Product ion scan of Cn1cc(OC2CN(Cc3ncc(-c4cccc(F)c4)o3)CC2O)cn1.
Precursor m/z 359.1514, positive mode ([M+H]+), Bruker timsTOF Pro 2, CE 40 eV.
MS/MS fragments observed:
big peaks, >30% at m/z 82.0662 [C5H8N+]; 121.0455; 196.1088.
mid-size peaks, 5-30% at m/z 98.0608 [C5H8NO+]; 99.0687; 176.0514 [C10H7FNO+].
